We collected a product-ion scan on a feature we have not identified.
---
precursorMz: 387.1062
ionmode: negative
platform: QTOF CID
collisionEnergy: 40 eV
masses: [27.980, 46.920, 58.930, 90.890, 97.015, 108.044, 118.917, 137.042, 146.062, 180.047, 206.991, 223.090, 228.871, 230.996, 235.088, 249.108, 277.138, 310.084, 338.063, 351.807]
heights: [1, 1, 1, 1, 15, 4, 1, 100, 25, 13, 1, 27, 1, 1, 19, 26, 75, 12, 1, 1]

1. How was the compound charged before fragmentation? [M+HCOO]-
2. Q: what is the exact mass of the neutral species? 342.1072
3. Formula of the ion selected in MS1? C16H23N2O5S2-
4. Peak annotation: 277.138 C15H21N2OS-; 223.090 C11H15N2OS-; 137.042 C8H9S-
5. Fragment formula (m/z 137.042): C8H9S-
6. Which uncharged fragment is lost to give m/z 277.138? CH2O4S
7. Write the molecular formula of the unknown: C15H22N2O3S2
8. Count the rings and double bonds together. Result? 6
9. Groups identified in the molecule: amide; sulfone; tertiary amine; thiophene
10. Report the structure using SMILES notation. Cc1ccc(C2CC2C(=O)NCCN2CCS(=O)(=O)CC2)s1
